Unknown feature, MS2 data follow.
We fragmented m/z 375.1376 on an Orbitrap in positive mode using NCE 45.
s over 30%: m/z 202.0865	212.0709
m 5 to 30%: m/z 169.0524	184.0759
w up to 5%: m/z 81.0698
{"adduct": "[M+H]+", "neutral_mass": "374.1300", "precursor_ion": "C19H23N2O4S+", "formula": "C19H22N2O4S", "rdbe": "10", "smiles": "COc1ccc(-c2cncc(C(=O)NCC3CCS(=O)(=O)CC3)c2)cc1"}
